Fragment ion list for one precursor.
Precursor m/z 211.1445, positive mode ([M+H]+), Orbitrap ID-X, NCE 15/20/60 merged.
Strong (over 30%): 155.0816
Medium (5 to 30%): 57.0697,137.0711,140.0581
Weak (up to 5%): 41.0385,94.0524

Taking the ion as [M+H]+, the neutral mass is 211.1445 - 1.0073 = 210.1372 Da.
Against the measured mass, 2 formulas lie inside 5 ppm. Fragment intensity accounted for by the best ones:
C11H18N2O2 +1.9 ppm, 100%
C8H19FN2O3 -3.6 ppm, 9%
Since C11H18N2O2 explains more fragment intensity than any rival, it was chosen (+1.9 ppm, RDBE 4).
Fragment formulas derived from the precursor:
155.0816 C7H11N2O2+, loss of butene (C4H8)
140.0581 C6H8N2O2+, loss of C5H11
137.0711 C7H9N2O+, loss of C4H10O
57.0697 C4H9+, loss of C7H10N2O2; butyl cation
Parts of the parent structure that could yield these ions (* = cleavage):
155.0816 *n1nc(C(=O)O)cc1C(C)C
137.0711 *C(=O)c1cc(C(C)C)n(*)n1
57.0697 *C(C)(C)C
What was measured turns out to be CC(C)c1cc(C(=O)O)nn1C(C)(C)C, i.e. C11H18N2O2.
